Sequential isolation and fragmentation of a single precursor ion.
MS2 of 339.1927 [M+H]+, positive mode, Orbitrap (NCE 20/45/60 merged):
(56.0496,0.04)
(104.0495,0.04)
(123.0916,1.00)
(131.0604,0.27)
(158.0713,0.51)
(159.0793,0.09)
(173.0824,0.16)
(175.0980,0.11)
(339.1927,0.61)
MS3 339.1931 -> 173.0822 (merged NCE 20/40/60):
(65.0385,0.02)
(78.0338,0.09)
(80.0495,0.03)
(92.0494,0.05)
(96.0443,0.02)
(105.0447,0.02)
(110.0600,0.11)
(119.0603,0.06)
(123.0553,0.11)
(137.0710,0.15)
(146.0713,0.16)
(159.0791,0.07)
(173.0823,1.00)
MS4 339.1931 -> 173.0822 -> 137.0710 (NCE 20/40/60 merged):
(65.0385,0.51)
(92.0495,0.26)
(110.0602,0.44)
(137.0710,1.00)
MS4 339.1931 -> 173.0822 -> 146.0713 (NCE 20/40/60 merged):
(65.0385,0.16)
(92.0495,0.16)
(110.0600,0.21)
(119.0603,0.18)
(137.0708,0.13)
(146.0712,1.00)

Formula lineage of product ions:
C18H23N6O+ -(C9H14N2O)-> C9H9N4+ -(CHN)-> C8H8N3+
{"formula": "C18H22N6O", "smiles": "Cc1nn(C)c(C)c1CCC(=O)NCc1ccc(-n2ccnc2)nc1"}
